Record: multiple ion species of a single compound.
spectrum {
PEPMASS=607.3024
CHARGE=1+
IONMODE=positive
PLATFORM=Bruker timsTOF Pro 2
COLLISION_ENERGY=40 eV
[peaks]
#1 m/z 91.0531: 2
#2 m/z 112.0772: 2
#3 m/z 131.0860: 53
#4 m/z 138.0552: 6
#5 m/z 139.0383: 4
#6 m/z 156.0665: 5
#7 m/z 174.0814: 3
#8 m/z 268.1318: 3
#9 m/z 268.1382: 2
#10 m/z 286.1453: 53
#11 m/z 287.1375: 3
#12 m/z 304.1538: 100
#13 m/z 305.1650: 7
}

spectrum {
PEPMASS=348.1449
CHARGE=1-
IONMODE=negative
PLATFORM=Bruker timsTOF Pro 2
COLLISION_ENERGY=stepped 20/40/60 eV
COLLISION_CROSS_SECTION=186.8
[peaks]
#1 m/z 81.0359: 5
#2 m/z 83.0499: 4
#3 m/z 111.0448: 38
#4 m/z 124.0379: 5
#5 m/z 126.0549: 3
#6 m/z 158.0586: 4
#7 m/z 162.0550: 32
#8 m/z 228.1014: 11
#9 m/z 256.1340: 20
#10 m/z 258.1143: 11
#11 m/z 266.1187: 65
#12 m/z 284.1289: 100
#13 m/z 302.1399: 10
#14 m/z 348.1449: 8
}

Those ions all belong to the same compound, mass 303.1476 from 607.3024 as [2M+H]+; 303.1467 from 348.1449 as [M+HCOO]-.
- Based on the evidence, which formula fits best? C17H21NO4
- MS2 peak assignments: from the [M+HCOO]- precursor, 284.1289 C17H18NO3-, 266.1187 C17H16NO2-, 256.1340 C16H18NO2-, 162.0550 C9H8NO2-, 111.0448 C6H7O2-
- Top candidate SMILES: O=C(NC1CC(c2ccccc2)C1)C1=CC(O)C(O)C(O)C1
